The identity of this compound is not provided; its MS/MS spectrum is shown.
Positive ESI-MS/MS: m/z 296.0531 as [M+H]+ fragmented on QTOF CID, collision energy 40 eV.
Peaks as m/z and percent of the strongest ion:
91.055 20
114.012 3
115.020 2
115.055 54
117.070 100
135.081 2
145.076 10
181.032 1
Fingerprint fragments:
91.055 = benzyl/tropylium
Best-fit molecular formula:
C12H13N3O2S2
Ring/double-bond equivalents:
8
Groups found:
aniline nitrogen, sulfonamide, benzene ring
2D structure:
CN(c1nncs1)S(=O)(=O)c1ccc2c(c1)CCC2
